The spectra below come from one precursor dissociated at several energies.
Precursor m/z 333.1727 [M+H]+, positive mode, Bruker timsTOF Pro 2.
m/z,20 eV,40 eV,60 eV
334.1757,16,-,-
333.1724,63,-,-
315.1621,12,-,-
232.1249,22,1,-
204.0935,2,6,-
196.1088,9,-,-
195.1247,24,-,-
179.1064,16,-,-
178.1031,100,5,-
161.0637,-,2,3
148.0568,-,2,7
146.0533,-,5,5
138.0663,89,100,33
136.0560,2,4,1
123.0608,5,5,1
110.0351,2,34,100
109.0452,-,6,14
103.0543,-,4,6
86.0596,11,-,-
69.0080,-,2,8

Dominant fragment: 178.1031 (C11H13FN+) at low energy, 110.0351 (C4H4N3O+) at high energy.
Q: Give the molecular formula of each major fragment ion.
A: 315.1621 C17H20FN4O+, 178.1031 C11H13FN+, 138.0663 C6H8N3O+, 110.0351 C4H4N3O+, 109.0452 C7H6F+, 86.0596 C4H8NO+
Q: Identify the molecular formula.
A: C17H21FN4O2
Q: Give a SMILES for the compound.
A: CCn1nc(C)c(C(=O)N2CC(C)OC(c3ccc(F)cc3)C2)n1
